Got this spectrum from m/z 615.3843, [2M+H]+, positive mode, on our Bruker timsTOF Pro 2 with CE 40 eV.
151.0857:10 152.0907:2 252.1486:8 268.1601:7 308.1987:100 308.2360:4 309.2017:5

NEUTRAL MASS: 307.1896
FORMULA: C16H25N3O3
FRAGMENTS: 308.1987 C16H26N3O3+, 151.0857 C8H11N2O+
SMILES: C1C(CCC(=O)O)CCCN1C(=O)c1cnn(C(C)(C)C)c1
